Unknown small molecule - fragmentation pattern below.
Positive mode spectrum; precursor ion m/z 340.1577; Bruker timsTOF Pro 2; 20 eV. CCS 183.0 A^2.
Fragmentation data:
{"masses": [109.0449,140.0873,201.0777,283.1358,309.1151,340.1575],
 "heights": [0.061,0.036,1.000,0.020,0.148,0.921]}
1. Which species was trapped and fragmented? [M+H]+
2. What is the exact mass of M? 339.1495
3. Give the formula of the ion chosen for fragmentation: C18H19FN5O+
4. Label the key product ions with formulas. 309.1151 C17H14FN4O+; 201.0777 C10H9N4O+; 140.0873 C8H11FN+; 109.0449 C7H6F+
5. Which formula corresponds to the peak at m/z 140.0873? C8H11FN+
6. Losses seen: CH5N (methylamine) to 309.1151
7. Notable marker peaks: 109.0449 = fluorobenzyl
8. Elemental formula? C18H18FN5O
9. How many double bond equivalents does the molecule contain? 12
10. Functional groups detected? urea, benzene ring, pyridine, pyrazole, aryl fluoride
11. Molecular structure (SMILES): CN(Cc1ccc(F)cc1)C(=O)Nc1cnn(Cc2ccccn2)c1
